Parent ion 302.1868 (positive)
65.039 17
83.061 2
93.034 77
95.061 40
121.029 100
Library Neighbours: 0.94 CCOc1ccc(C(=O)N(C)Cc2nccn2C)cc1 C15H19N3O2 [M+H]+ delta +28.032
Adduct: [M+H]+
Formula: C17H23N3O2
Fragments: 121.029 C7H5O2+, 95.061 C5H7N2+, 93.034 C6H5O+, 65.039 C5H5+
Groups: amide, benzene ring, imidazole
Smiles: C(c1nccn1C)N(C)C(=O)c1ccc(OC(C)(C)C)cc1
Instrument: Bruker timsTOF Pro 2
Collision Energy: 60 eV
Ccs: 182.2
